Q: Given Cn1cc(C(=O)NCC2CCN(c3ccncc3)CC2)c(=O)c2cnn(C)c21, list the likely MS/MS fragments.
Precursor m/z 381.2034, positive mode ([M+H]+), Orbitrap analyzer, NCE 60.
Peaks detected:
>30%:
208.0719
5-30%:
107.0604 [C6H7N2+] 121.0762 [C7H9N2+] 149.0347 162.0663 [C8H8N3O+] 175.1233 [C11H15N2+] 218.1291 [C12H16N3O+]
<5%:
69.0699 [C5H9+] 108.0683 [C6H8N2+] 120.0684 [C7H8N2+] 133.0762 [C8H9N2+] 134.0714 [C7H8N3+] 146.0713 [C8H8N3+] 146.0841 [C9H10N2+] 189.0773 [C9H9N4O+] 190.0616 [C9H8N3O2+]
